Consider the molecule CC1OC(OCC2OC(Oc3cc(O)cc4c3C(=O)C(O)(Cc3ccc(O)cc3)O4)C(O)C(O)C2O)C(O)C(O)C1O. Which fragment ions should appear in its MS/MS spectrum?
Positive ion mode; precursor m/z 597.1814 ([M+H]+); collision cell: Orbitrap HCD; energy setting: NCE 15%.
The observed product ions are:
85.0284:6[C4H5O2+] 129.0547:8[C6H9O3+] 147.0654:5[C6H11O4+] 243.0658:4[C14H11O4+] 271.0606:38[C15H11O5+] 289.0712:100[C15H13O6+]
